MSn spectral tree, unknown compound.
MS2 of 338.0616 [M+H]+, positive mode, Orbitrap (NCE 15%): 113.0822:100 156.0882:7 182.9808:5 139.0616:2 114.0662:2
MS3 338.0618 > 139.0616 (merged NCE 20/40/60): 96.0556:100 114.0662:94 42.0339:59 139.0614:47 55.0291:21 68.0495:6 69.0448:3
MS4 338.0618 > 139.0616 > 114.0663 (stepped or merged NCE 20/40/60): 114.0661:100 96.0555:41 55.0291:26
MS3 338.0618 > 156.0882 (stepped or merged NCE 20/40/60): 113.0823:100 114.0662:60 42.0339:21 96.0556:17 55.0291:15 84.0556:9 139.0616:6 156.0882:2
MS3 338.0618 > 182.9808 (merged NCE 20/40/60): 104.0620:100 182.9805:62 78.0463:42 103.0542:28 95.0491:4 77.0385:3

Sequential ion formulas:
C13H17BrN5O+ -(C8H10BrN)-> C5H7N4O+
C13H17BrN5O+ -(C8H7Br)-> C5H10N5O+
C13H17BrN5O+ -(C5H9N5O)-> C8H8Br+
Composition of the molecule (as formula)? C13H16BrN5O. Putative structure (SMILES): Cc1nc(CNC(=O)NC(C)c2ccc(Br)cc2)n[nH]1.
